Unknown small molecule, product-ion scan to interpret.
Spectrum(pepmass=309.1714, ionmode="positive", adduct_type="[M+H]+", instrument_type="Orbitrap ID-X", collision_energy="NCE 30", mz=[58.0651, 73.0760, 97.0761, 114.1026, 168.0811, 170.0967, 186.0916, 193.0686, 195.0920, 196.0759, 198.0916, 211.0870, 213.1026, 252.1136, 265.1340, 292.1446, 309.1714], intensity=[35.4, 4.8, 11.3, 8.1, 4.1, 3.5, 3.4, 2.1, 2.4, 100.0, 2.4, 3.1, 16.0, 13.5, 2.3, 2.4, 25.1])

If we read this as [M+H]+, the neutral should be 309.1714 - 1.0073 = 308.1641 Da.
5 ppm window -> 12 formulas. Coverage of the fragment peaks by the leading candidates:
C10H22ClFN8 +0.4 ppm, 96%
C18H20N4O +1.3 ppm, 99%
C15H21FN4O2 -2.4 ppm, 31%
C8H18F2N10O +2.6 ppm, 99%
Rather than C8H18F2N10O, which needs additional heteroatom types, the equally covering C18H20N4O is selected (+1.3 ppm, RDBE 11).
Major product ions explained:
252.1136 C15H14N3O+, loss of C3H7N
170.0967 C12H12N+, loss of C6H9N3O
168.0811 C12H10N+, loss of C6H11N3O
114.1026 C5H12N3+, loss of C13H9NO
58.0651 C3H8N+, loss of C15H13N3O
Formula C18H20N4O - structure CNC(C)Cc1noc(-c2ccc(-c3ccccc3)nc2C)n1.
